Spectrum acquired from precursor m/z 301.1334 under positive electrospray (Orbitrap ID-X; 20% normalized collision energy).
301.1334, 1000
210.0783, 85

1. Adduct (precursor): [M+H]+
2. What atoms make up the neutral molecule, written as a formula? C20H16N2O
3. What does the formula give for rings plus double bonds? 14
4. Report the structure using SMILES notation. c1ccc(COc2ccc(-c3nc4ccccc4[nH]3)cc2)cc1
